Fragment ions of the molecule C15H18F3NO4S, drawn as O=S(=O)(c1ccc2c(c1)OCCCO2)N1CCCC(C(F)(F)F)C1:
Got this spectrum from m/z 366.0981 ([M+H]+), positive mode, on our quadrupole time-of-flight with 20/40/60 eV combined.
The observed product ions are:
Masse 65.038, Int. 27 = C5H5+ / Masse 77.039, Int. 112 = C6H5+ / Masse 79.018, Int. 41 = C5H3O+ / Masse 79.054, Int. 23 = C6H7+ / Masse 91.055, Int. 90 / Masse 93.034, Int. 53 / Masse 93.071, Int. 48 / Masse 107.013, Int. 625 / Masse 121.029, Int. 57 / Masse 149.061, Int. 801 / Masse 152.069, Int. 89 = C6H9F3N+ / Masse 165.055, Int. 113 / Masse 177.067, Int. 98 / Masse 213.022, Int. 999 = C9H9O4S+ / Masse 215.019, Int. 68 / Masse 366.099, Int. 439 = C15H19F3NO4S+
Ion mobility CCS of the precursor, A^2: 172.7
